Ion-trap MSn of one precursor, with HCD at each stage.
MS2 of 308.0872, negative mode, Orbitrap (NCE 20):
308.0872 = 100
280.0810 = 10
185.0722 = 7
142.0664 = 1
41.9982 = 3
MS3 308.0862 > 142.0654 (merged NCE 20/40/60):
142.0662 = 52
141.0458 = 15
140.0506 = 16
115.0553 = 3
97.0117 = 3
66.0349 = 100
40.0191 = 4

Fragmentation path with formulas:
C17H14N3OS- -(C7H6N2OS)-> C10H8N-
1. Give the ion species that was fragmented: [M-H]-
2. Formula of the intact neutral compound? C17H15N3OS
3. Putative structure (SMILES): C(=NNC(=O)c1ccc(-n2cccc2)cc1)c1sccc1C
